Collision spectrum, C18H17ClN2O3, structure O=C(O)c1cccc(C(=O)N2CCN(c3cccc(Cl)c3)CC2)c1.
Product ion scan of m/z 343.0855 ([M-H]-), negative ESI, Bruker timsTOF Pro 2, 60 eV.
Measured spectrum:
BIG PEAKS: 152.027 [C8H7ClN-]
MID-SIZE PEAKS: 131.038 119.050
SMALL PEAKS: 230.044 230.035 194.065 [C10H11ClN2-] 194.059 166.065 158.058 150.010 126.014 [C6H5ClN-] 116.052 [C8H6N-]
